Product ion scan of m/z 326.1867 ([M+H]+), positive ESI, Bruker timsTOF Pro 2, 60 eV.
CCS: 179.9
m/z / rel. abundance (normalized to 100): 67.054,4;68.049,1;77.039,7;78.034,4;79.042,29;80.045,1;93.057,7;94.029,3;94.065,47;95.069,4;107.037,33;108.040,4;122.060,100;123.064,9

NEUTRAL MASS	325.1790
PRECURSOR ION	C19H24N3O2+
FORMULA	C19H23N3O2
GROUPS	amide, lactam, benzene ring
SMILES	C(NC(=O)c1cc[nH]c1CC)C1CC(=O)N(C)C1c1ccccc1
